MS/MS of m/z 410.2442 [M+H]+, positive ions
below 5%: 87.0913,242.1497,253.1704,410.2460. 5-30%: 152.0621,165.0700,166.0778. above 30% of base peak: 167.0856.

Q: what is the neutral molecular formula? C24H31N3O3
Assigned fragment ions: 167.0856 C13H11+; 166.0778 C13H10+; 165.0700 C13H9+
Double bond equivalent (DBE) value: 11
Which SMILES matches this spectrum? CCC(C)C(NC(=O)N1CCN(C(c2ccccc2)c2ccccc2)CC1)C(=O)O
Instrument: Orbitrap ID-X
Energy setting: NCE 15/20/60 merged
